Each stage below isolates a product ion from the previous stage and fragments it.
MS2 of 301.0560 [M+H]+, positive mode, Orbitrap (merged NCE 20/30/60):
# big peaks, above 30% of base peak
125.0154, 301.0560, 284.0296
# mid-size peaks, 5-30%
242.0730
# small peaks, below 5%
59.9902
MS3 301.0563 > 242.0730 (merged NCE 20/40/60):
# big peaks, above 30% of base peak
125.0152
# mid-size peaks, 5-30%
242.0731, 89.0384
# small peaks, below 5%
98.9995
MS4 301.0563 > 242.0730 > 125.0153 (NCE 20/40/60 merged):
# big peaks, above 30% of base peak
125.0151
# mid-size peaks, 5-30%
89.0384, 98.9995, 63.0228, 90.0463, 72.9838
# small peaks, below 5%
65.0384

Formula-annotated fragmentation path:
C16H14ClN2S+ -(CHNS)-> C15H13ClN+ -(C8H7N)-> C7H6Cl+
- Write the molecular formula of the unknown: C16H13ClN2S
- Please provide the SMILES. NC(=S)c1cn(Cc2ccc(Cl)cc2)c2ccccc12
